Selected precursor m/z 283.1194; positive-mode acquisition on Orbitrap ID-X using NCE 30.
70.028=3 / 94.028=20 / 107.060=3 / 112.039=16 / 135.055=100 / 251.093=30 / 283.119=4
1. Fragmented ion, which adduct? [M+H]+
2. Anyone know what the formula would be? C15H14N4O2
3. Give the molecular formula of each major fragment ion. 251.093 C14H11N4O+, 135.055 C7H7N2O+
4. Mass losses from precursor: CH4O (methanol) to 251.093
5. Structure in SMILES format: COc1ccccc1-c1noc(-c2cnc(C)nc2C)n1
